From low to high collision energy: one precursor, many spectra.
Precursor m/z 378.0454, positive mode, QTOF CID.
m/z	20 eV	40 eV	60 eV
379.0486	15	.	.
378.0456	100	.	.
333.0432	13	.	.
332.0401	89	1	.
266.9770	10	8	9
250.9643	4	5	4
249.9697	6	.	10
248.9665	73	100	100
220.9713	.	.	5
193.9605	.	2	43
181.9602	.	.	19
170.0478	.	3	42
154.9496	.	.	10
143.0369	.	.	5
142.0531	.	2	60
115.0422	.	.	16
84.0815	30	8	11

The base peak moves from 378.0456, C16H17BrN3O3+, at the lowest energy to 248.9665, C10H6BrN2O+, at the highest.
ADDUCT	[M+H]+
FORMULA	C16H16BrN3O3
SMILES	O=C(O)C1CCCCN1C(=O)c1cn(-c2ccc(Br)cc2)cn1
